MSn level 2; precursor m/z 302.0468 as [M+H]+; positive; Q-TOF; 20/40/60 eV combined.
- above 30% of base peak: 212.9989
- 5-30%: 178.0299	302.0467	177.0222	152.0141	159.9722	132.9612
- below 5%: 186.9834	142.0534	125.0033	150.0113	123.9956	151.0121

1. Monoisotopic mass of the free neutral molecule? 301.0385
2. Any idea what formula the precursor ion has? C12H14Cl2N3O2+
3. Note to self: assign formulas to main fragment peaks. 212.9989 C9H7Cl2N2+, 186.9834 C7H5Cl2N2+, 177.0222 C9H6ClN2+
4. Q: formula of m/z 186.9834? C7H5Cl2N2+
5. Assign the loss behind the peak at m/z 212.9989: C3H7NO2
6. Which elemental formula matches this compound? C12H13Cl2N3O2
7. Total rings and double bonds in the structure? 7
8. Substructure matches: amide; methoxy; benzene ring; imidazole; aryl chloride
9. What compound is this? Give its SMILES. c1(C(C)NC(=O)COC)nc2cc(Cl)c(Cl)cc2[nH]1
